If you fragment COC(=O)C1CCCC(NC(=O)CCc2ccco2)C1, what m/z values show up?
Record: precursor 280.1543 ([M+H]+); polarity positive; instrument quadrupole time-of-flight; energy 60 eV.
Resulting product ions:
mz,intensity
77.0384,8
79.0539,40
81.0332,100
81.0696,98
83.0850,14
95.0491,4
108.0811,5
126.0916,37
